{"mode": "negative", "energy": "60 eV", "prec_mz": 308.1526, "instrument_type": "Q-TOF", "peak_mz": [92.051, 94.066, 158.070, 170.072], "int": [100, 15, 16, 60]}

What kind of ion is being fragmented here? [M-H]-
Monoisotopic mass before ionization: 309.1590
Identify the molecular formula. C17H19N5O
Give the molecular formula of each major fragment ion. 170.072 C10H8N3-, 158.070 C9H8N3-, 94.066 C6H8N-, 92.051 C6H6N-
The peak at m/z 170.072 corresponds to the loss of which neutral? C7H10N2O
Proposed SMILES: C1(C#N)(C(=O)NCCc2nc(-c3ccccc3)n[nH]2)CCCC1
